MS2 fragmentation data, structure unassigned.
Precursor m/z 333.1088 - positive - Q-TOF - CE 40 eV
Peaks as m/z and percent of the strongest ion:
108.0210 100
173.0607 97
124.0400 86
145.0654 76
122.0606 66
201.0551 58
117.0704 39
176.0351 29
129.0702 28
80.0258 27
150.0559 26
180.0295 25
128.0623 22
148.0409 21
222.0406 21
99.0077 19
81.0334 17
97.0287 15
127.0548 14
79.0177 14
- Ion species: [M+H]+
- Neutral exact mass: 332.1008
- Can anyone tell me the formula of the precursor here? C16H17N2O6+
- Fragment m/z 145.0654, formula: C10H9O+
- Give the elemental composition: C16H16N2O6
- Anyone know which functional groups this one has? carboxylic acid; amide; benzene ring; furan
- SMILES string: NC(=O)CC(NC(=O)c1ccc(COc2ccccc2)o1)C(=O)O
